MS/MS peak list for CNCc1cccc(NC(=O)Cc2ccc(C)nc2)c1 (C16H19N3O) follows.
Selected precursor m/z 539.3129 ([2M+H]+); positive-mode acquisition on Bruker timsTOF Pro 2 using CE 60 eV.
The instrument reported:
BEGIN PEAKS
77.040[0.02] [C6H5+]
79.054[0.04] [C6H7+]
106.066[1.00] [C7H8N+]
134.061[0.15] [C8H8NO+]
194.097[0.03]
196.112[0.10]
211.123[0.12] [C14H15N2+]
239.118[0.22] [C15H15N2O+]
270.160[0.05] [C16H20N3O+]
END PEAKS
Collision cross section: 215.2
